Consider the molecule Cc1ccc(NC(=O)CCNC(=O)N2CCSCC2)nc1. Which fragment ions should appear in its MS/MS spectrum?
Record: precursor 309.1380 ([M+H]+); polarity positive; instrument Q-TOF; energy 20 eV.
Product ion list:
> 30 %: 201.070; 206.093
5–30 %: 109.076; 159.060; 163.087; 309.139
≤ 5 %: 104.053; 130.032
Ion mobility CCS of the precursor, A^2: 175.3
